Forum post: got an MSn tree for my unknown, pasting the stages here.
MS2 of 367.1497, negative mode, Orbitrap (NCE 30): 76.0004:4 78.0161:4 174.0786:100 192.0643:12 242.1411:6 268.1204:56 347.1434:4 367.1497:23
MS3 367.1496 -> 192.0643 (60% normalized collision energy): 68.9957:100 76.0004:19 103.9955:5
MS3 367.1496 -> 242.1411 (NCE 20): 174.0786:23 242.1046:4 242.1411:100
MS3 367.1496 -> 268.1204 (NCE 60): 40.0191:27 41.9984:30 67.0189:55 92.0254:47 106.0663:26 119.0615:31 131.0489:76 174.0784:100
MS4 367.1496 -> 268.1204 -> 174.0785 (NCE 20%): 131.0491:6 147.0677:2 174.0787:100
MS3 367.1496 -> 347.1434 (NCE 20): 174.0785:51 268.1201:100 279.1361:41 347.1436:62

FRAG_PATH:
C16H18F3N6O- -(C8H9N5)-> C8H9F3NO-
C16H18F3N6O- -(C3H2F3NO)-> C13H16N5-
C16H18F3N6O- -(C2H4F3N)-> C14H14N5O- -(C6H6O)-> C8H8N5-
C16H18F3N6O- -(FH)-> C16H17F2N6O-
PRECURSOR_TYPE:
[M-H]-
Molecular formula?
C16H19F3N6O
Best-matching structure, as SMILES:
Cn1nccc1-c1ccc(N2CCC(C(=O)NCC(F)(F)F)CC2)nn1
